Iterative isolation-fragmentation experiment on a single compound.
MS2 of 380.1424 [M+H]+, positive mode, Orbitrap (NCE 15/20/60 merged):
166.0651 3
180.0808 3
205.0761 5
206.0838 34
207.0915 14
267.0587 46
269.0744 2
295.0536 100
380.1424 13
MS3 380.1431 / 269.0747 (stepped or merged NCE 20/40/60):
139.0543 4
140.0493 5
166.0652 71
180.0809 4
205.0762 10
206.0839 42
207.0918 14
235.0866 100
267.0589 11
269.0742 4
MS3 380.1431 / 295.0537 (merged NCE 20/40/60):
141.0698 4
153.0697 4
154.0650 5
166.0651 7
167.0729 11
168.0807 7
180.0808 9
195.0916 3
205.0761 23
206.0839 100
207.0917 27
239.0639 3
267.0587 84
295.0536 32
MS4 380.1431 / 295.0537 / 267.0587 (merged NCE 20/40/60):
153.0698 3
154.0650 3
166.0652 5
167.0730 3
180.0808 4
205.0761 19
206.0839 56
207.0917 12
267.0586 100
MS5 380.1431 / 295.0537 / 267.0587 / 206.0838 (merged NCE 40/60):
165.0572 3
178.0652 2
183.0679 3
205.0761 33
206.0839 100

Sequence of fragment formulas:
C21H22N3O2S+, minus C6H9NO gives C15H13N2OS+
C21H22N3O2S+, minus C5H11N gives C16H11N2O2S+, minus CO gives C15H11N2OS+
Q: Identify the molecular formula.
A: C21H21N3O2S
Q: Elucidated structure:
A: O=C(CSc1nccn(-c2cccc3ccccc23)c1=O)NC1CCCC1
